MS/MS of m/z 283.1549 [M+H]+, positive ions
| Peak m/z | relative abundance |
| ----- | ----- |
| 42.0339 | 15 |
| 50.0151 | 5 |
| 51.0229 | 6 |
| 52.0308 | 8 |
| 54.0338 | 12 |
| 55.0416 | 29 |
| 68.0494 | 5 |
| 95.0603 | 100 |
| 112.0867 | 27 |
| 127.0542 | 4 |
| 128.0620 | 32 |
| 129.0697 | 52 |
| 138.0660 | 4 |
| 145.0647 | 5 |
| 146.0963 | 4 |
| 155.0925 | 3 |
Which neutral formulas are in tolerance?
C16H26S2 (+0.1 ppm), C16H18N4O (-1.6 ppm), C13H27FOS2 (-3.9 ppm), C13H24F2O2S (+4.0 ppm); 10 CHNOPSFCl formulas within 5 ppm
Formula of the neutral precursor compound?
C16H18N4O
Q: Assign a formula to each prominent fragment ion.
129.0697 C10H9+, 128.0620 C10H8+, 95.0603 C5H7N2+
Structure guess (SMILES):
Cn1ccc(CNC(=O)N2C3CCC2c2ccccc23)n1
Instrument:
Orbitrap ID-X, MSn scans merged into one pseudo-MS2
Which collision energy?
NCE 15/20/40/60 merged
